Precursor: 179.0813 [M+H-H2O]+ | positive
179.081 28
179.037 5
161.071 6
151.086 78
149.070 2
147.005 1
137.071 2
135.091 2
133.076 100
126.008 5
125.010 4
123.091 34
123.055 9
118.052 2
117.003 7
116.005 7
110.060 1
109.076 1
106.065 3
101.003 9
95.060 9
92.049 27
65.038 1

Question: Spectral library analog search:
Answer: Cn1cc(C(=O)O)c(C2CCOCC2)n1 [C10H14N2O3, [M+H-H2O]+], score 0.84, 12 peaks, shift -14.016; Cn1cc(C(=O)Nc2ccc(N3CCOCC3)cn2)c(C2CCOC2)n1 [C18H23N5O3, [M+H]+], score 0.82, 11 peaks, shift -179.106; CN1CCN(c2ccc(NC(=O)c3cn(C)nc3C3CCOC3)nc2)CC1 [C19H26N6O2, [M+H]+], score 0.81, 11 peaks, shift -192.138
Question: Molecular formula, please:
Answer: C9H12N2O3
Question: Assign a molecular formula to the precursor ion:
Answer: C9H11N2O2+
Question: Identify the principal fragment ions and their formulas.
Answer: 151.086 C8H11N2O+; 133.076 C8H9N2+; 123.091 C7H11N2+; 123.055 C6H7N2O+; 92.049 C6H6N+
Question: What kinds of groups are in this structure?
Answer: carboxylic acid, pyrazole
Question: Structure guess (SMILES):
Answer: Cn1cc(C(=O)O)c(C2CCOC2)n1
Question: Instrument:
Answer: Orbitrap ID-X
Question: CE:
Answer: 20% (normalized)
